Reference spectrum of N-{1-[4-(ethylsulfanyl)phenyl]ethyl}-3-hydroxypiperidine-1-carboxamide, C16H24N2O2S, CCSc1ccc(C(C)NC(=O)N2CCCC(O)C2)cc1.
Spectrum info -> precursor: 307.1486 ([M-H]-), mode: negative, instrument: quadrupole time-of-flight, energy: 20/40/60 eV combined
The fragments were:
307.148 100, 206.063 66, 134.008 61, 177.025 33, 177.020 8, 108.005 6, 110.059 6, 108.007 5, 229.133 4
CCS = 179.5
